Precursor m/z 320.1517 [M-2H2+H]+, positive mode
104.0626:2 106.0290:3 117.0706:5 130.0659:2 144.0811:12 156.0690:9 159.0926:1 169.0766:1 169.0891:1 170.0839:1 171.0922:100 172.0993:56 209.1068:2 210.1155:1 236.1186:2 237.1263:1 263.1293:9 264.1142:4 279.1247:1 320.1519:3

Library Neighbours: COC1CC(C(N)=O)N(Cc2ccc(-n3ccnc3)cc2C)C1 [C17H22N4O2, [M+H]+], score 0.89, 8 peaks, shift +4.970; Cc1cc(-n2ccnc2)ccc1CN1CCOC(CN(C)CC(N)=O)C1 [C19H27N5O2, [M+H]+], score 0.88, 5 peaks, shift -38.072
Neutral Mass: 323.1746
Formula: C18H21N5O
Fragments: 172.0993 C11H12N2+, 171.0922 C11H11N2+, 144.0811 C10H10N+
Smiles: Cc1noc(C2CCN(Cc3ccc(-n4ccnc4)cc3C)C2)n1
Name: 5-(1-{[4-(1H-imidazol-1-yl)-2-methylphenyl]methyl}pyrrolidin-3-yl)-3-methyl-1,2,4-oxadiazole
Instrument: Bruker timsTOF Pro 2
Collision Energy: 40 eV
Ccs: 193.0
